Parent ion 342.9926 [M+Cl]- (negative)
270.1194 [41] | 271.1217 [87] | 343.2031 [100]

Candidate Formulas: C13H10Cl2N4O (+0.1 ppm), C7H15F2N2O3PS2 (+0.7 ppm), C9H19ClFO2PS2 (-1.5 ppm); 42 CHNOPSFCl formulas within 5 ppm
Formula: C13H10Cl2N4O
Precursor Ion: C13H10Cl3N4O-
Instrument: Orbitrap ID-X
Collision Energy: NCE 30%
